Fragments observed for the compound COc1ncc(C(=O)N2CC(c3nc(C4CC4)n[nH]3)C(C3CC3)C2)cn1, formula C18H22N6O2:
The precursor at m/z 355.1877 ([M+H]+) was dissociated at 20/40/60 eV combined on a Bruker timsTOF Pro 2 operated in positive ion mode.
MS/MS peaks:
MZ <- c(96.0083, 137.0351, 190.1345, 217.1460, 355.1896)
i <- c(17, 71, 3, 5, 100)
CCS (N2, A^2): 188.4
